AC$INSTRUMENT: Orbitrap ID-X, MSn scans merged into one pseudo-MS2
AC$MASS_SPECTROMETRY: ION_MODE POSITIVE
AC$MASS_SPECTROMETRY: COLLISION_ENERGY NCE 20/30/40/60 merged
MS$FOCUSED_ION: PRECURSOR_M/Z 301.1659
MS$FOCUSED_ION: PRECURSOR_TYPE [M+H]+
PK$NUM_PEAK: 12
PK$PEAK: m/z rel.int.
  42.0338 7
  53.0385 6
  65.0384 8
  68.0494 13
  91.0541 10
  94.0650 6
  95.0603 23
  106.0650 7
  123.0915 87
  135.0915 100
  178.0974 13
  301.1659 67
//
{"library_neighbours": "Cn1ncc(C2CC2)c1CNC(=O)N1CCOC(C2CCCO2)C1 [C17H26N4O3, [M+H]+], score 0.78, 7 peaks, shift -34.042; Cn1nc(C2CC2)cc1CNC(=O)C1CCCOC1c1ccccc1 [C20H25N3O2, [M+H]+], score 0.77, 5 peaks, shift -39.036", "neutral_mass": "300.1586", "candidate_formulas": "C16H20N4O2 (0.0 ppm), C12H25FO7 (+0.6 ppm), C16H28OS2 (+1.6 ppm), C15H24O6 (+4.4 ppm); 13 CHNOPSFCl formulas within 5 ppm", "formula": "C16H20N4O2", "fragments": "135.0915 C8H11N2+; 123.0915 C7H11N2+; 95.0603 C5H7N2+", "smiles": "Cn1nc2c(c1CNC(=O)c1noc3c1CCCC3)CCC2"}
